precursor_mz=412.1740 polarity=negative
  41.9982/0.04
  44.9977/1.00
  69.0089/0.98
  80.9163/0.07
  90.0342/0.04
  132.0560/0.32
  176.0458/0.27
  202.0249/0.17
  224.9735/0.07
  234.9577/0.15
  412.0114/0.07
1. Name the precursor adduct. [M+HCOO]-
2. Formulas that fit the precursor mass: C18H21N7O2 (+0.3 ppm), C15H25ClF3N5 (+2.0 ppm), C17H31ClFNO2S (+2.7 ppm), C23H23F2NO (+2.8 ppm), C16H26N5O3P (-4.2 ppm); 28 CHNOPSFCl formulas within 5 ppm
3. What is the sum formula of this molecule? C18H21N7O2
4. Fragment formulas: 176.0458 C8H6N3O2-, 69.0089 C2HN2O-, 41.9982 CNO-
5. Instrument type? Orbitrap ID-X
6. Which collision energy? NCE 30
